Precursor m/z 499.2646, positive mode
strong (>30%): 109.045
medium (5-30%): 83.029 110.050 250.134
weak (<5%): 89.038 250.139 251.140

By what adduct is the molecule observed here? [2M+H]+
Mass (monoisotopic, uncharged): 249.1277
Give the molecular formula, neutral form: C13H16FN3O
Major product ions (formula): 109.045 C7H6F+; 89.038 C7H5+
Compound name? 5-tert-butyl-N-[(4-fluorophenyl)methyl]-1,3,4-oxadiazol-2-amine
Elucidated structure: CC(C)(C)c1nnc(NCc2ccc(F)cc2)o1
MS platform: Bruker timsTOF Pro 2
CE: 60 eV
Collision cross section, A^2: 224.9
